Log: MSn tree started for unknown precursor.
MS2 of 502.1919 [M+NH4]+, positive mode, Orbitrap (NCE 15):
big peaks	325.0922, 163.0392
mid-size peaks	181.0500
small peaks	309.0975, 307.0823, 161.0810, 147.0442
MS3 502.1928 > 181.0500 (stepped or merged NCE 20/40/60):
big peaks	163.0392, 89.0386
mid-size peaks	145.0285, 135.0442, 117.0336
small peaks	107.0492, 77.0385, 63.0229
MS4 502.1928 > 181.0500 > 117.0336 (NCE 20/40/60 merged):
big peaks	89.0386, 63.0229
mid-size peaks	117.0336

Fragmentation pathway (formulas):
C22H32NO12+ -(C13H23NO8)-> C9H9O4+ -(CH4O3)-> C8H5O+
{"formula": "C22H28O12", "class": "Cinnamic acids and derivatives / Hydroxycinnamic acids and derivatives", "smiles": "CC(COC1OC(COC(=O)C=Cc2ccc(O)c(O)c2)C(O)C(O)C1O)C1(O)COC(=O)C1"}
